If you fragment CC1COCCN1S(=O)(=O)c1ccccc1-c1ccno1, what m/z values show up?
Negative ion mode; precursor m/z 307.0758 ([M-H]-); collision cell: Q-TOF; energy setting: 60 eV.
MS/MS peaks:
strong (>30%): 115.042 65.999
medium (5-30%): 114.034 141.001
weak (<5%): 144.044 93.035 102.035 63.963 108.004 64.971 77.039 156.995
